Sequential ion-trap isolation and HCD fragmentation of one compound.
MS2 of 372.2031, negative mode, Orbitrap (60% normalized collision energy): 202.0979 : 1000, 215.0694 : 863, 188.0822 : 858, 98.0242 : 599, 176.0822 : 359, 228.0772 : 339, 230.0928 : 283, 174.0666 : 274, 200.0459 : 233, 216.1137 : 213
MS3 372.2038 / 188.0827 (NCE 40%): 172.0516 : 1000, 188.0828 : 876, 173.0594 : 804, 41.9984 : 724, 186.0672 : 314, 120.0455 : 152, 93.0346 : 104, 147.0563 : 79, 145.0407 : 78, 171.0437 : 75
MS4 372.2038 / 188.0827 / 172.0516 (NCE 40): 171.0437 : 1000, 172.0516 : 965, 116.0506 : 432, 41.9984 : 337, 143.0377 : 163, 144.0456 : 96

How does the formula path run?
C19H26N5O3-, minus C9H16N2O2 gives C10H10N3O-, minus CH4 gives C9H6N3O-
How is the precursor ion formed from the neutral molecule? [M-H]-. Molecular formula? C19H27N5O3. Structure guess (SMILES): Cc1nn(C)c2[nH]c(=O)c(CCC(=O)NCC(=O)N3CCCCC3)c(C)c12.
